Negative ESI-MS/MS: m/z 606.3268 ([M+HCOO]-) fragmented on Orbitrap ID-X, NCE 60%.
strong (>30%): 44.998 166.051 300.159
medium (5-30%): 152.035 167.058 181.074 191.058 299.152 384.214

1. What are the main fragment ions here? 300.159 C18H22NO3-, 299.152 C18H21NO3-, 181.074 C9H11NO3-, 166.051 C8H8NO3-, 44.998 CHO2-
2. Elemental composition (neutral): C31H47NO8
3. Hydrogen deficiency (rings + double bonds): 9
4. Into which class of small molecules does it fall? Lipids and lipid-like molecules > Prenol lipids > Sesquiterpenoids
5. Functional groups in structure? alcohol; methoxy; glycoside; pyridine
6. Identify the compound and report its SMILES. CC=C(C)C(O)C(C)C=C(C)C=CCC(C)=CCc1nc(OC)c(OC)c(OC2OC(C)C(O)C(O)C2O)c1C
7. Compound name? 3'-Deoxytalopiericidin A1
